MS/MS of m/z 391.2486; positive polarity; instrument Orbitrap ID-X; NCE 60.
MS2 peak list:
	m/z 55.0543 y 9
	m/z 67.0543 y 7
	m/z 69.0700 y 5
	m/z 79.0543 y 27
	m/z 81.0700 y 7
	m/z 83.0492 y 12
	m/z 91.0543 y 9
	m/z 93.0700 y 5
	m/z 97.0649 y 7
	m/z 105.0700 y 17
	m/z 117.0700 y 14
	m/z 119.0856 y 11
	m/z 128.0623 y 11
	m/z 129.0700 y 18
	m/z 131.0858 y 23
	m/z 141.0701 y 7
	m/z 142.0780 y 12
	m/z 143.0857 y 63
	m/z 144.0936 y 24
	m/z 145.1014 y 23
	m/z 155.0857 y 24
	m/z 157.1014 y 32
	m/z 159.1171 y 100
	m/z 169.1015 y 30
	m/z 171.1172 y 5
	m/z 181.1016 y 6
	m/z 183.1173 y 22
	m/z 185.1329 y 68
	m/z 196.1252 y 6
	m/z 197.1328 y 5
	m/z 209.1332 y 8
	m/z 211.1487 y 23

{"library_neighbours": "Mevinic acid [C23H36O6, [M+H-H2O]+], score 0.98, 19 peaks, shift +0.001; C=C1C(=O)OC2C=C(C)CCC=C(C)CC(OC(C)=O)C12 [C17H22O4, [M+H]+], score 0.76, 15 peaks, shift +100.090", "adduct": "[M+H]+", "formula": "C23H34O5", "fragments": "185.1329 C14H17+; 169.1015 C13H13+; 159.1171 C12H15+; 157.1014 C12H13+; 155.0857 C12H11+; 144.0936 C11H12+; 143.0857 C11H11+; 79.0543 C6H7+", "np_class": "Polyketides / Cyclic polyketides", "smiles": "C1C(=O)OC(CCC2C(C)C=CC3=CCCC(OC(=O)C(C)CC)C32)CC1O", "name": "Mevastatin", "main_family": "Trichocomaceae"}
